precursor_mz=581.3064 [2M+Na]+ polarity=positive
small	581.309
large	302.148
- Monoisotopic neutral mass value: 279.1583
- MolecularFormula: C14H21N3O3
- Instrument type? Bruker timsTOF Pro 2
- Which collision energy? 20 eV
- Collision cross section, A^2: 235.2
